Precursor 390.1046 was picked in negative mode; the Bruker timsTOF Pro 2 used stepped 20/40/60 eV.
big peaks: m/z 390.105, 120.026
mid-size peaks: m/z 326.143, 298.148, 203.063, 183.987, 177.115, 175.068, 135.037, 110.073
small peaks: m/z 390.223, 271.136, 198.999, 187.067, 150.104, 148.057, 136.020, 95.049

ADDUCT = [M-H]-
FORMULA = C17H18FN5O3S
SMILES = Cc1cc(N2CCCC(NS(=O)(=O)c3cccc(F)c3C#N)C2=O)n(C)n1
NAME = 2-cyano-N-[1-(1,3-dimethyl-1H-pyrazol-5-yl)-2-oxopiperidin-3-yl]-3-fluorobenzene-1-sulfonamide
